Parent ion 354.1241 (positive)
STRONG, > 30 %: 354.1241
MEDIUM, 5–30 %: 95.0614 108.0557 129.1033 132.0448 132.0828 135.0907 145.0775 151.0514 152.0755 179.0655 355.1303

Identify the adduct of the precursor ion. [M+Na]+. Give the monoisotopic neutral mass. 331.1354. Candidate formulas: C16H23ClFNO3 (-0.5 ppm), C17H21N3O2S (-1.7 ppm), C12H21F4N3OS (+2.2 ppm), C9H22FN5O5S (+7.0 ppm), C22H18FNO (-7.1 ppm); 53 CHNOPSFCl formulas within 10 ppm. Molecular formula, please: C17H21N3O2S. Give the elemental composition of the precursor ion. C17H21N3NaO2S+. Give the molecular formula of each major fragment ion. 129.1033 C6H13N2O+; 95.0614 C5H7N2+. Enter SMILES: CNC(=O)CN1CCC(NC(=O)c2csc3ccccc23)CC1. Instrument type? Bruker timsTOF Pro 2. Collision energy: 40 eV. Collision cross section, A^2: 187.4.
